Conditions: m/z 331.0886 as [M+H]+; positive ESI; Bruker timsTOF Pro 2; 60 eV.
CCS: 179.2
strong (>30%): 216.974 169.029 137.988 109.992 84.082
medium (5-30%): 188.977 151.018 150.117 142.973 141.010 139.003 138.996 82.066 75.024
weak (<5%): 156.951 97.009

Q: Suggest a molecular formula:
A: C14H19ClN2O3S
Q: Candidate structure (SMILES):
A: CN(C(=O)c1cc(S(C)(=O)=O)ccc1Cl)C1CCNCC1
